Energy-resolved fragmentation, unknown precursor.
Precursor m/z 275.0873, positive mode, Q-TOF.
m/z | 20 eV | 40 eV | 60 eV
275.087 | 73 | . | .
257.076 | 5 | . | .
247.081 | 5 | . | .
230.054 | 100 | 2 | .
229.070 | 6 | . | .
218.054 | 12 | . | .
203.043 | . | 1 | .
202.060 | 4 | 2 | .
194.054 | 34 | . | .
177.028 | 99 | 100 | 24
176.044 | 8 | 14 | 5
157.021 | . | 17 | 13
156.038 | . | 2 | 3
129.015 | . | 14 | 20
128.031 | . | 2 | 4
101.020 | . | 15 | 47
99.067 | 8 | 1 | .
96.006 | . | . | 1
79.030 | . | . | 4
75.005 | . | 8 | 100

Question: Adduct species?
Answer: [M+H]+
Question: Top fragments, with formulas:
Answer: 194.054 C6H7F3N3O+, 177.028 C6H4F3N2O+, 176.044 C6H5F3N3+, 157.021 C6H3F2N2O+
Question: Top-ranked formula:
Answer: C9H9F3N6O
Question: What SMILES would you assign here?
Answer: [nH]1nc(C(F)(F)F)c(C)c1C(=O)NCc1c[nH]nn1
